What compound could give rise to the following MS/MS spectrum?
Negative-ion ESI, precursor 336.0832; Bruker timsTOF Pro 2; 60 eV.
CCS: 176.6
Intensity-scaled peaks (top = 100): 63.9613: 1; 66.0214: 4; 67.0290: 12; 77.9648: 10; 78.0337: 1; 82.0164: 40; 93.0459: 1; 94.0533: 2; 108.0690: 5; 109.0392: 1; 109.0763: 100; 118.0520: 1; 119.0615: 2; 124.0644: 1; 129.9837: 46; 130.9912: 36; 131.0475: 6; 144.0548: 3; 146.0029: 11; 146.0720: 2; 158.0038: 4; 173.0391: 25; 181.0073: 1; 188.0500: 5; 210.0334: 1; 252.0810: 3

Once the [M-H]- adduct is accounted for, M = 336.0832 + 1.0073 = 337.0905 Da.
formula_candidates=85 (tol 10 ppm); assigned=C12H17F2N3O4S; error=-0.9 ppm; rdbe=5
Product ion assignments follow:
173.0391 C6H9N2O2S-, loss of C6H7F2NO2
146.0029 C3H4N3O2S-, loss of C9H12F2O2
129.9837 C3H2N2O2S-, loss of C9H14F2NO2
109.0763 C6H9N2-, loss of C6H7F2NO4S
67.0290 C3H3N2-, loss of C9H13F2NO4S
On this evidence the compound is 4,4-difluoro-1-{[1-(propan-2-yl)-1H-imidazol-4-yl]sulfonyl}piperidine-3-carboxylic acid (C12H17F2N3O4S), SMILES CC(C)n1cnc(S(=O)(=O)N2CCC(F)(F)C(C(=O)O)C2)c1.
